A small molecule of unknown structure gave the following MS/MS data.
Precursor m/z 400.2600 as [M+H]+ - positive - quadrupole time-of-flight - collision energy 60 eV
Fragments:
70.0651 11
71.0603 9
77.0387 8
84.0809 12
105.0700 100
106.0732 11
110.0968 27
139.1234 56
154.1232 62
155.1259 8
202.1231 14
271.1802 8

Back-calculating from [M+H]+, 400.2600 - 1.0073 yields a neutral mass of 399.2527 Da.
45 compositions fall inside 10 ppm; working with C23H33N3O3 (+1.3 ppm; RDBE 9).
Assign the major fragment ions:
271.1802 C17H23N2O+, loss of C6H11NO2
202.1231 C13H16NO+, loss of C10H18N2O2
154.1232 C9H16NO+, loss of C14H18N2O2
139.1234 C8H15N2+, loss of C15H19NO3
110.0968 C7H12N+, loss of C16H22N2O3
105.0700 C8H9+, loss of C15H25N3O3
84.0809 C5H10N+, loss of C18H24N2O3; tetrahydropyridinium (piperidine type)
77.0387 C6H5+, loss of C17H29N3O3; phenyl
70.0651 C4H8N+, loss of C19H26N2O3
Substructure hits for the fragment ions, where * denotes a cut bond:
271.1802 *CCCC(*)N1CCN(C(=O)Cc2cccc(C)c2)CC1
202.1231 *CCN(CC*)C(=O)Cc1cccc(C)c1
105.0700 *Cc1cccc(C)c1
77.0387 *c1cccc(*)c1
Hence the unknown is Cc1cccc(CC(=O)N2CCN(C3CCCN(C4CCOCC4)C3=O)CC2)c1, corresponding to C23H33N3O3.
